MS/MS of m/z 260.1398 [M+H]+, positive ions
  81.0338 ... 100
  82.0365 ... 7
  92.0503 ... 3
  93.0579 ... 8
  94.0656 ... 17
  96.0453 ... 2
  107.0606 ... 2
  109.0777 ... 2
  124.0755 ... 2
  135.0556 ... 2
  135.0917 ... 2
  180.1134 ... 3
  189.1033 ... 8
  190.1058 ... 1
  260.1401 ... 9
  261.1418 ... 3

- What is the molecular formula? C14H17N3O2
- formula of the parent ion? C14H18N3O2+
- What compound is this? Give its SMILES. CC(N)C(=O)N(Cc1cccnc1)Cc1ccco1
- MS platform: Bruker timsTOF Pro 2
- CE: 20/40/60 eV combined
- CCS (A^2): 158.7
